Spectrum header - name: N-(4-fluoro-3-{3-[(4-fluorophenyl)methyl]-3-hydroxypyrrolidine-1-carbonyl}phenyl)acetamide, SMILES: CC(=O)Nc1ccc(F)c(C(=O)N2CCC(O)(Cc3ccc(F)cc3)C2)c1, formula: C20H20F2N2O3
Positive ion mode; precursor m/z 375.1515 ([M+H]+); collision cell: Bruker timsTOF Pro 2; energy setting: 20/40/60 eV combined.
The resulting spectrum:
83.030=7
110.040=16
111.024=6
138.035=5
139.022=3
152.051=5
180.046=100
357.141=14
375.152=8
CCS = 187.6
